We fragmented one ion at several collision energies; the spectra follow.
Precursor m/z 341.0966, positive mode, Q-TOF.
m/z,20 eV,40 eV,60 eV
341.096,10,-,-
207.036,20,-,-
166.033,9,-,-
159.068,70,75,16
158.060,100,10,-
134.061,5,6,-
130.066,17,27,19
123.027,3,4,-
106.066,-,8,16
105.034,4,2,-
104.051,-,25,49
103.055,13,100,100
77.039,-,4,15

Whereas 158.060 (C10H8NO+) is the most intense fragment under gentle conditions, 103.055 (C8H7+) prevails under harsh ones.
Adduct	[M+H]+
Formula	C18H16N2O3S
Smiles	NC(=O)c1ccc(CS(=O)Cc2coc(-c3ccccc3)n2)cc1
